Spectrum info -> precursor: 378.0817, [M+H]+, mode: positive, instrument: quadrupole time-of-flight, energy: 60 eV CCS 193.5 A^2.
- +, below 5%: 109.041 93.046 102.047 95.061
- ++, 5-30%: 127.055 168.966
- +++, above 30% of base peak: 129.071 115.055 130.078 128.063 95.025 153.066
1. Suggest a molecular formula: C17H20BrN3O2
2. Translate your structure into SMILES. COCCn1ccc(C(=O)NC2CC(c3ccc(Br)cc3)C2)n1
